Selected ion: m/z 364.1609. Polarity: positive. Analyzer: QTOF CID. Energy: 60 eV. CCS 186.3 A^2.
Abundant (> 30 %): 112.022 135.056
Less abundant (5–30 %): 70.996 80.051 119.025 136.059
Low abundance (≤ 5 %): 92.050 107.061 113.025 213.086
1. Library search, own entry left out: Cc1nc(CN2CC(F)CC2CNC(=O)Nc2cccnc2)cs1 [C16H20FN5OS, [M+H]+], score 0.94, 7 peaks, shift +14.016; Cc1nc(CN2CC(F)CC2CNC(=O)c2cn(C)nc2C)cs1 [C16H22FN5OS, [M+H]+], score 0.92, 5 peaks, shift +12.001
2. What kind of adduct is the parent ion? [M+H]+
3. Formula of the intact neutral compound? C17H22FN5OS
4. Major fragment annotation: 135.056 C7H7N2O+; 119.025 C6H3N2O+; 112.022 C5H6NS+
5. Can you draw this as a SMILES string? n1c(CN2CC(F)CC2CNC(=O)Nc2cncc(C)c2)csc1C
